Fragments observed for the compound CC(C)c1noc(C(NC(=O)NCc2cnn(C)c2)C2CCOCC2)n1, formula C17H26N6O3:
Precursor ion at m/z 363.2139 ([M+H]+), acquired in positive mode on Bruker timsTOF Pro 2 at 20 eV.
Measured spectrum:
| m/z | rel. int. |
|---|---|
| 83.0604 | 6 |
| 95.0606 | 100 |
| 114.0918 | 21 |
| 138.0666 | 5 |
| 226.1553 | 12 |
| 252.1346 | 3 |
